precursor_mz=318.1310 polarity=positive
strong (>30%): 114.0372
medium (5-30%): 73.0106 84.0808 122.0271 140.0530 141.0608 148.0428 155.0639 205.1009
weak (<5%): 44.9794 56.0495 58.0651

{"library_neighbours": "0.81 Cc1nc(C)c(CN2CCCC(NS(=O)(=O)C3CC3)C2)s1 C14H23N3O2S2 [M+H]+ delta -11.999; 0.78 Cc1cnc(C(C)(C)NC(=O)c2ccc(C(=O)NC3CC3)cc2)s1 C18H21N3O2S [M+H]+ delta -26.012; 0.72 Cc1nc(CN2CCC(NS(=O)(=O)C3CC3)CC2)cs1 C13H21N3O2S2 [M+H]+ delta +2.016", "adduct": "[M+H]+", "formula": "C13H23N3O2S2", "fragments": "205.1009 C8H17N2O2S+, 155.0639 C7H11N2S+, 148.0428 C5H10NO2S+, 114.0372 C5H8NS+, 84.0808 C5H10N+", "diagnostic_ions": "84.0808 = tetrahydropyridinium (piperidine type)", "smiles": "Cc1nc(C)c(C(C)N(C)S(=O)(=O)N2CCCCC2)s1", "instrument": "Orbitrap ID-X", "collision_energy": "NCE 45%"}
